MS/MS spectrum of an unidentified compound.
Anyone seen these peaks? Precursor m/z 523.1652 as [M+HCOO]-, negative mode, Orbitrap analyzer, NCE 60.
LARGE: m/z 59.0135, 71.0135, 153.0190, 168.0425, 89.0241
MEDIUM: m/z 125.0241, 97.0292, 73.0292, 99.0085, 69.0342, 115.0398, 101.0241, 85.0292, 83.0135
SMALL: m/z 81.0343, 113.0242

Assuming [M+HCOO]-, subtracting the adduct gives 523.1652 - 44.9982 = 478.1670 Da for the neutral.
5 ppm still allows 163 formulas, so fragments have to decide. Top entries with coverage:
C17H30N6O6S2 +0.4 ppm, 100%
C17H22N10O7 -0.6 ppm, 100%
C20H30O13 -3.4 ppm, 100%
Parsimony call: C20H30O13 (-3.4 ppm, RDBE 6) beats C17H22N10O7, which covers the fragments equally but needs more heteroatom kinds.
Fragment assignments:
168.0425 C8H8O4-, loss of C13H23O11
153.0190 C7H5O4-, loss of C14H26O11
89.0241 C3H5O3-, loss of C18H26O12
71.0135 C3H3O2-, loss of C18H28O13
59.0135 C2H3O2-, loss of C19H28O13; acetate or sugar cross-ring ion
Bond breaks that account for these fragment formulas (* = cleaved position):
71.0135 *CC(O)C(*)O
Confirmed: COc1cc(OC2OC(COC3OCC(O)C(O)C3O)C(O)C(O)C2O)cc(OC)c1OC (C20H30O13).
